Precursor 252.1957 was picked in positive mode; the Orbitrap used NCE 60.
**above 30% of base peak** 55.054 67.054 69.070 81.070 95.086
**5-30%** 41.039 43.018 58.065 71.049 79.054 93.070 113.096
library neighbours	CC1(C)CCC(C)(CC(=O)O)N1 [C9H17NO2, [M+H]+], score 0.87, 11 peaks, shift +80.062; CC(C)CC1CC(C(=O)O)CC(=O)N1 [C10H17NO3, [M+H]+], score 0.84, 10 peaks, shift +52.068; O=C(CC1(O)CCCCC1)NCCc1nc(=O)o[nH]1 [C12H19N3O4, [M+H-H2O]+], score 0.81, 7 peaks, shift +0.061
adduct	[M+H-H2O]+
candidate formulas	C15H27NO3 (-0.4 ppm)
formula	C15H27NO3
precursor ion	C15H26NO2+
fragments	95.086 C7H11+; 81.070 C6H9+; 69.070 C5H9+; 67.054 C5H7+; 55.054 C4H7+
name	2-(1-hydroxycyclohexyl)-N-[1-(oxan-4-yl)ethyl]acetamide
smiles	CC(NC(=O)CC1(O)CCCCC1)C1CCOCC1
